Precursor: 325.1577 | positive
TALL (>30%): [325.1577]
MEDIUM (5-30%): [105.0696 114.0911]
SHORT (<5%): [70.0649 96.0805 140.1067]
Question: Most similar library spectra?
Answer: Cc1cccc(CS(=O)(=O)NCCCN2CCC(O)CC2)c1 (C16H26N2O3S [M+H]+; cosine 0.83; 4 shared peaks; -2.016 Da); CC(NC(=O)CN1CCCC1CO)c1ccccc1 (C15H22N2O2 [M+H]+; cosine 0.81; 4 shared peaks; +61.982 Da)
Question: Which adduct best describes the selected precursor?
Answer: [M+H]+
Question: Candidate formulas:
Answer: C14H26F2N2S2 (-0.4 ppm), C16H24N2O3S (-1.0 ppm), C24H20O (-3.1 ppm), C9H24N8OS2 (-3.2 ppm); 20 CHNOPSFCl formulas within 5 ppm
Question: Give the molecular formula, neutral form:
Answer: C16H24N2O3S
Question: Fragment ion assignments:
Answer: 114.0911 C6H12NO+; 105.0696 C8H9+
Question: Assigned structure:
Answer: C(Cc1ccccc1)S(=O)(=O)NC1CN(C2CCOCC2)C1
Question: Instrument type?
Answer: Orbitrap ID-X
Question: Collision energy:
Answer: 20% (normalized)
